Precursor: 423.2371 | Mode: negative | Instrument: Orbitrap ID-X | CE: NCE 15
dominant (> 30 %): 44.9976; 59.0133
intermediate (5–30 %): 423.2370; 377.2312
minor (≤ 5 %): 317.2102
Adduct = [M+HCOO]-
Neutral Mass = 378.2406
Candidate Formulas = C15H31FN6O4 (-0.5 ppm), C16H35N4O4P (-1.8 ppm), C20H33F3O3 (+1.9 ppm), C16H32F2N6S (+3.1 ppm), C22H34O5 (-4.6 ppm); 15 CHNOPSFCl formulas within 5 ppm
Formula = C22H34O5
Fragments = 377.2312 C22H33O5-, 317.2102 C20H29O3-, 59.0133 C2H3O2-, 44.9976 CHO2-
Np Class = Terpenoids / Diterpenoids / Labdane diterpenoids
Smiles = CC(=O)OC1CC(C)C(O)(CCC2=CC(=O)OC2)C2(C)CCCC(C)(C)C12
Name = vitexilactone
